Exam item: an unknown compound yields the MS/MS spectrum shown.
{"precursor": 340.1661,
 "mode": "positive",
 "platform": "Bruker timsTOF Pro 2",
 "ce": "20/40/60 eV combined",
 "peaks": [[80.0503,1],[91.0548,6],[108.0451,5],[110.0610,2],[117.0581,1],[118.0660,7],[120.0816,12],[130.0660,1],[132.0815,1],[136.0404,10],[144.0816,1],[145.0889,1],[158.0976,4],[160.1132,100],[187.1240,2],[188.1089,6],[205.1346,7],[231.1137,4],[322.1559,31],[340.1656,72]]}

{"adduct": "[M+H]+", "neutral_losses": "H2O (water) to 322.1559", "formula": "C19H21N3O3", "rdbe": "11", "smiles": "O=C(NC1CCCN(c2ccc(C)cc2)C1=O)c1conc1C1CC1"}
